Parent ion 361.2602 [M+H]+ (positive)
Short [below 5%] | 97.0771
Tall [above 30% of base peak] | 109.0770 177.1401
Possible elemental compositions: C20H32N4O2 (+1.1 ppm), C15H32F4N4O (+4.7 ppm), C16H28N10 (+8.6 ppm), C20H37FO2S (+8.6 ppm), C17H33F5N2 (-9.6 ppm); 17 CHNOPSFCl formulas within 10 ppm. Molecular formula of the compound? C20H32N4O2. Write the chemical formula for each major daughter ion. 177.1401 C11H17N2+; 109.0770 C6H9N2+; 97.0771 C5H9N2+. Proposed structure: Cn1cc(CN2CCN(C(=O)C3CCCO3)CC2)c(C2CCCCC2)n1. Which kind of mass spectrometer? Bruker timsTOF Pro 2. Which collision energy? 20/40/60 eV combined. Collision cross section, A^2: 195.6.
